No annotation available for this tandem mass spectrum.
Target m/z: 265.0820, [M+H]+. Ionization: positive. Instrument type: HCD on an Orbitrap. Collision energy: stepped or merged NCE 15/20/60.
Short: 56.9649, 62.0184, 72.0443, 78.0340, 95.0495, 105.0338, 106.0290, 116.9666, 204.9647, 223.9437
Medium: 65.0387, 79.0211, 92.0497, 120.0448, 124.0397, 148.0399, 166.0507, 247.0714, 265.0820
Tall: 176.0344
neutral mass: 264.0746
precursor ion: C12H13N2O5+
fragments: 176.0344 C9H6NO3+, 148.0399 C8H6NO2+, 92.0497 C6H6N+
diagnostic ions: 105.0338 = benzoyl
formula: C12H12N2O5
rdbe: 8
groups: carboxylic acid; amide; lactam; benzene ring
smiles: O=C(O)CCNC(=O)c1ccc2c(c1)OCC(=O)N2
